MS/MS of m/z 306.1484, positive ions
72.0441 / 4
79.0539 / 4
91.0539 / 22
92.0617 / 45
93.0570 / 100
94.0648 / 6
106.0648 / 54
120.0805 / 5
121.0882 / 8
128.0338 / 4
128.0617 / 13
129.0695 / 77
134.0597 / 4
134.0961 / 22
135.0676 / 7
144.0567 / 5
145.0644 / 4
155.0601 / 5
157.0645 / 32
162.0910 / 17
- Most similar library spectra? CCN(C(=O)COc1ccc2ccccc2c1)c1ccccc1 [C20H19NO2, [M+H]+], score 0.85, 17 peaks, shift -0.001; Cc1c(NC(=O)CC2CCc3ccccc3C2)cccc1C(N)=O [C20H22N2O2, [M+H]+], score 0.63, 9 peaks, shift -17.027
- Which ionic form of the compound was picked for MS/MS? [M+H]+
- Chemical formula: C20H19NO2
- Moieties: amide, benzene ring
- Enter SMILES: CCN(C(=O)COc1cccc2ccccc12)c1ccccc1
- MS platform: Orbitrap ID-X
- CE: NCE 60
